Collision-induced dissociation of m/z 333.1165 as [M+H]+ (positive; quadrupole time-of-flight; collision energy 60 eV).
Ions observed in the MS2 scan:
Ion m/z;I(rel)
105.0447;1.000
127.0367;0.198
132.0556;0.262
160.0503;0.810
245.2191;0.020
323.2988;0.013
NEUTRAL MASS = 332.1085
FRAGMENTS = 160.0503 C8H6N3O+; 132.0556 C7H6N3+; 127.0367 C7H5F2+
FORMULA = C16H14F2N4O2
RDBE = 11
SMILES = Cc1nn2cccnc2c1C(=O)NCCOc1ccc(F)c(F)c1
